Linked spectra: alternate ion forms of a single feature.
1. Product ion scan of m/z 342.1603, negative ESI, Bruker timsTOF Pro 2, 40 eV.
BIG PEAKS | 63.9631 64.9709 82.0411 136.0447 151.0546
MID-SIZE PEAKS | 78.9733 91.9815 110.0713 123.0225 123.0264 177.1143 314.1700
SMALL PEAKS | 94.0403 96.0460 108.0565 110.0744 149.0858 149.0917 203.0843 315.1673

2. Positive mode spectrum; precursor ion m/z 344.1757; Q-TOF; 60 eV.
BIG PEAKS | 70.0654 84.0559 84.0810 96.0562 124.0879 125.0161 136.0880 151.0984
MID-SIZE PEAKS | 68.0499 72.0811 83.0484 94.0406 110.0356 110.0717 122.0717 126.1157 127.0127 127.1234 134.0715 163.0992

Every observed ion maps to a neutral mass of 343.1676 from 342.1603 as [M-H]-; 343.1684 from 344.1757 as [M+H]+.
Question: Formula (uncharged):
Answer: C14H25N5O3S
Question: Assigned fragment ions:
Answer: from the [M+H]+ precursor, 151.0984 C7H11N4+; 136.0880 C7H10N3+; 124.0879 C6H10N3+; 96.0562 C4H6N3+; 84.0810 C5H10N+
Question: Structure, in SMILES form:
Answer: CCN(CC)S(=O)(=O)NC1CCCN(c2ccnn2CC)C1=O
